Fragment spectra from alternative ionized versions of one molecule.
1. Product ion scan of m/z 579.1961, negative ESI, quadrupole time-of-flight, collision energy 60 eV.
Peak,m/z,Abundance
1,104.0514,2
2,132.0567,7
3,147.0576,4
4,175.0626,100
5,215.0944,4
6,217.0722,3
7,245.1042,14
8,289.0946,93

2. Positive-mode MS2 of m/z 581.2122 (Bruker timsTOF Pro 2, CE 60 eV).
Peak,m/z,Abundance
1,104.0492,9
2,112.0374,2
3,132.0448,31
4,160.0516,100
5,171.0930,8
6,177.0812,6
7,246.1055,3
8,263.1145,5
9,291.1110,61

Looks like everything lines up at 290.1017 from 579.1961 as [2M-H]-; 290.1025 from 581.2122 as [2M+H]+ neutral.
1. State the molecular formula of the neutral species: C13H14N4O4
2. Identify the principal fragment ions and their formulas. from the [2M+H]+ precursor, 263.1145 C12H15N4O3+; 160.0516 C8H6N3O+
3. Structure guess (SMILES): Cn1nnc2cc(C(=O)NC3CCOC3C(=O)O)ccc21
